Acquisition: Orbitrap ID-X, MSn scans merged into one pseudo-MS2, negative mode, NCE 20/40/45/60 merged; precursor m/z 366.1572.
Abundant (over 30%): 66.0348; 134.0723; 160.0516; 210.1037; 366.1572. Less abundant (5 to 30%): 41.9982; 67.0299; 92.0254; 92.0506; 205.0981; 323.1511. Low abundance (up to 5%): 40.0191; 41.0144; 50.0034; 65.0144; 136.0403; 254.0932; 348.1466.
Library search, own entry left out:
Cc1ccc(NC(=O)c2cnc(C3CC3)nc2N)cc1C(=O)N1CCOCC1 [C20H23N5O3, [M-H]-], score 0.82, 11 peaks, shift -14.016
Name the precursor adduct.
[M-H]-
Composition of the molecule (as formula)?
C19H21N5O3
Major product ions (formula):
210.1037 C13H12N3-, 134.0723 C7H8N3-, 66.0348 C4H4N-
Indicative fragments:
41.9982 = cyanate
Annotated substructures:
amide; benzene ring; morpholine; pyrimidine
Q: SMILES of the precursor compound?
Nc1nc(C2CC2)ncc1C(=O)Nc1cccc(C(=O)N2CCOCC2)c1
